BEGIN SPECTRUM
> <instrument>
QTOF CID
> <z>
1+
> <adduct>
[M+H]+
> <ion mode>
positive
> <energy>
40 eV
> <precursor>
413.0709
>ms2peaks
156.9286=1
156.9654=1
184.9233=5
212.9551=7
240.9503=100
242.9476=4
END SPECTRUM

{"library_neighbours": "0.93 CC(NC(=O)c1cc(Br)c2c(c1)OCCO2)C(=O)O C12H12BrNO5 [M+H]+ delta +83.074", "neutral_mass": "412.0634", "formula": "C17H21BrN2O5", "precursor_ion": "C17H22BrN2O5+", "groups": "amide, carbamate, benzene ring, piperidine, aryl bromide", "smiles": "CCOC(=O)N1CCC(NC(=O)c2cc(Br)c3c(c2)OCCO3)CC1", "name": "ethyl 4-(8-bromo-2,3-dihydro-1,4-benzodioxine-6-amido)piperidine-1-carboxylate"}
